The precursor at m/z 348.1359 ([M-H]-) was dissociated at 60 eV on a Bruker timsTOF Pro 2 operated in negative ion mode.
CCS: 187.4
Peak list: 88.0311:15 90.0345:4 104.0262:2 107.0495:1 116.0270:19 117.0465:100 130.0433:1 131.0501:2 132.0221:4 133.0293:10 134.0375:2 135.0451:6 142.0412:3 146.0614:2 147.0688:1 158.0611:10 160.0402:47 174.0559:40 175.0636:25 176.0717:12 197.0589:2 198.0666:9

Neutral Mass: 349.1426
Precursor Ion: C20H18N3O3-
Fragments: 176.0717 C10H10NO2-; 175.0636 C10H9NO2-; 174.0559 C10H8NO2-; 117.0465 C7H5N2-; 88.0311 C7H4-
Formula: C20H19N3O3
Rdbe: 13
Groups: amide; benzene ring; furan; pyrazole
Smiles: CCOc1cccc2cc(C(C)NC(=O)c3n[nH]c4ccccc34)oc12
